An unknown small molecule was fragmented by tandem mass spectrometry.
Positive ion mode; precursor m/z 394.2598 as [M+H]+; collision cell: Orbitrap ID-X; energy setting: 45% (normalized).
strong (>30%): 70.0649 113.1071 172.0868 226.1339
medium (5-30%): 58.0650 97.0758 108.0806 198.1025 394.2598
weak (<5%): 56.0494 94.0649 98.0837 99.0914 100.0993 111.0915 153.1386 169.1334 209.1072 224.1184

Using [M+H]+, the arithmetic 394.2598 - 1.0073 gives 393.2525 Da for M.
Of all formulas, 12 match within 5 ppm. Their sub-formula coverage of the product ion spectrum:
C15H35N7O3S +0.8 ppm, 40%
C23H31N5O -0.9 ppm, 100%
C18H31F4N5 +2.5 ppm, 39%
C20H32FN5O2 -3.8 ppm, 73%
C23H31N5O was retained as the molecular formula: -0.9 ppm, RDBE 11, best fragment agreement.
Identify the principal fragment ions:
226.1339 C14H16N3+, loss of C9H16N2O
198.1025 C12H12N3+, loss of C11H20N2O
172.0868 C10H10N3+, loss of C13H22N2O
113.1071 C6H13N2+, loss of C17H19N3O
70.0649 C4H8N+, loss of C19H24N4O
Substructure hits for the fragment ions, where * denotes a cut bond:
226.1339 *C1CCN(c2nc3c(cc2C#N)CCC3)CC1
113.1071 *CN1CCN(C)CC1
Annotation: CN1CCN(CC#CCOC2CCN(c3nc4c(cc3C#N)CCC4)CC2)CC1, C23H31N5O
